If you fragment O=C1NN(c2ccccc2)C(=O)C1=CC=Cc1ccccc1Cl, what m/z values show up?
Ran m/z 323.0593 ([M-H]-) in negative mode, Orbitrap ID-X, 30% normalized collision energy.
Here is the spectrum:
323.0579, int 999 (C18H12ClN2O2-) | 189.0116, int 218 (C11H6ClO-) | 179.0263, int 485 | 176.0267, int 517 (C10H7ClN-) | 174.0113, int 265 (C10H5ClN-) | 133.0404, int 257 (C7H5N2O-) | 92.0504, int 206 (C6H6N-)
